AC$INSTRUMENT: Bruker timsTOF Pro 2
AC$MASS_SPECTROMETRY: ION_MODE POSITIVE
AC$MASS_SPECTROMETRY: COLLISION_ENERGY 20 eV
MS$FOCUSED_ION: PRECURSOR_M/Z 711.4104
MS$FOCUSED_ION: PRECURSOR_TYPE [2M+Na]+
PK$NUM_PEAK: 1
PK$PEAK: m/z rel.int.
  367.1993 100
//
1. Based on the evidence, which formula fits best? C20H28N2O3
